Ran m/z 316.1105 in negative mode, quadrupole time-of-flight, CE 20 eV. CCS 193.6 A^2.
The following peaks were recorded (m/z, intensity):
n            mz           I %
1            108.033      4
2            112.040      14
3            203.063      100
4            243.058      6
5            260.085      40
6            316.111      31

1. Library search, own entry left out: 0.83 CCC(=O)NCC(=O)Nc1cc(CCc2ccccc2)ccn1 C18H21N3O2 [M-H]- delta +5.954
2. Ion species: [M-H]-
3. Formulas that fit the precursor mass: C16H16FN3O3 (+0.7 ppm), C12H15N9S (+2.1 ppm), C12H20F4NO2P (+3.1 ppm), C8H23N5O4S2 (-4.3 ppm), C14H13F2N7 (-7.2 ppm); 52 CHNOPSFCl formulas within 10 ppm
4. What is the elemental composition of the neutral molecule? C16H16FN3O3
5. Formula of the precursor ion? C16H15FN3O3-
6. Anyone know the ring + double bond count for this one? 10
7. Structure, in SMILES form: CCC(=O)NCC(=O)Nc1ccc(Oc2ccc(F)cc2)cn1
